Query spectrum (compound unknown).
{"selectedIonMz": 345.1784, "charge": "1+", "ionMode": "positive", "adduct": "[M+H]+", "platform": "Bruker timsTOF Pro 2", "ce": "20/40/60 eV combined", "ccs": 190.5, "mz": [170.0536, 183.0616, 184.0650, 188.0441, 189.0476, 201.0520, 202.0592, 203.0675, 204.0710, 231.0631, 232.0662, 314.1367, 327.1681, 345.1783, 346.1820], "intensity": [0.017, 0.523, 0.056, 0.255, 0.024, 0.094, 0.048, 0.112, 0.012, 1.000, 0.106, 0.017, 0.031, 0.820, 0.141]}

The [M+H]+ assignment implies a neutral mass of 345.1784 - 1.0073 = 344.1711 Da.
Accurate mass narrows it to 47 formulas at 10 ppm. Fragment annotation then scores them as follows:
C11H25FN4O7 +1.2 ppm, 66%
C14H30ClFN2O2S +3.1 ppm, 84%
C20H22F2N2O +3.2 ppm, 86%
With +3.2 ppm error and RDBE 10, C20H22F2N2O fits the fragments better than the alternatives.
MS2 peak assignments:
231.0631 C14H9F2O+, loss of C6H14N2
203.0675 C13H9F2+, loss of C7H14N2O
202.0592 C13H8F2+, loss of C7H15N2O
201.0520 C13H7F2+, loss of C7H16N2O
188.0441 C12H6F2+, loss of C8H17N2O
The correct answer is [(1-{2,4'-difluoro-2'-methyl-[1,1'-biphenyl]-4-carbonyl}pyrrolidin-3-yl)methyl](methyl)amine, C20H22F2N2O, SMILES CNCC1CCN(C(=O)c2ccc(-c3ccc(F)cc3C)c(F)c2)C1.
